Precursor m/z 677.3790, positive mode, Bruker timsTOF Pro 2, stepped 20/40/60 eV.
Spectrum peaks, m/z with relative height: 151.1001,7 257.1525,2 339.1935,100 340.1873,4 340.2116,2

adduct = [2M+H]+
formula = C18H22N6O
fragments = 339.1935 C18H23N6O+
smiles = C(Cc1ccc2[nH]ccc2c1)NC(=O)C1Cn2c(C)nnc2CN1C
